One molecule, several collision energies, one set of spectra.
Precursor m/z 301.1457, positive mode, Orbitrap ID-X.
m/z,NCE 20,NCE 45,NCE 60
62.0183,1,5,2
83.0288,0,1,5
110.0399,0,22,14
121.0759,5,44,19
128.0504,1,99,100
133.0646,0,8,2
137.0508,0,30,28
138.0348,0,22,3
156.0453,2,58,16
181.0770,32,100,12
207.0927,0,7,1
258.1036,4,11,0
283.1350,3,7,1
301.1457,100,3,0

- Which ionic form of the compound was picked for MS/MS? [M+H]+
- Which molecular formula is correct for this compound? C16H17FN4O
- Compound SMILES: Cc1nc(C(=O)N2CCN(c3ccccn3)CC2)ccc1F
